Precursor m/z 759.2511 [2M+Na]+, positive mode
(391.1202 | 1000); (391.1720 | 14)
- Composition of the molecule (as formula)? C19H20N4O2S
- Main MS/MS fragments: 391.1202 C19H20N4NaO2S+
- Which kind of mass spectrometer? Bruker timsTOF Pro 2
- Energy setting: 60 eV
- CCS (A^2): 284.3
